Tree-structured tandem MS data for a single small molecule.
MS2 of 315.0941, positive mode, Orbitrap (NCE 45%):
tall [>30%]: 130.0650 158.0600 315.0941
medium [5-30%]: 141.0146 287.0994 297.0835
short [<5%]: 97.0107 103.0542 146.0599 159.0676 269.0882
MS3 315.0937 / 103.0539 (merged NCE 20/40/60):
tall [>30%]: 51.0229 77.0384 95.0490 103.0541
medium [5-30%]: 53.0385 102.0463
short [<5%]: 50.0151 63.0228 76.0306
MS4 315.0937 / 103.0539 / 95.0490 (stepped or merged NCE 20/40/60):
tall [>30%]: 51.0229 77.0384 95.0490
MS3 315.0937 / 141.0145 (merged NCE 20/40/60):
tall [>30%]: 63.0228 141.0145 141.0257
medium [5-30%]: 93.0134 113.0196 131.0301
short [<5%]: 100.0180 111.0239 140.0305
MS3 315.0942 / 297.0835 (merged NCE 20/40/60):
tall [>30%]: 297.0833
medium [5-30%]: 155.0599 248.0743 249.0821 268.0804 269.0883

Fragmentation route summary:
C17H13F2N2O2+, minus C10H10N2O gives C7H3F2O+
C17H13F2N2O2+, minus H2O gives C17H11F2N2O+
- What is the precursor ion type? [M+H]+
- What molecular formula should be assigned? C17H12F2N2O2
- Structure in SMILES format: O=C(NCc1ccc(-c2ccoc2)nc1)c1c(F)cccc1F
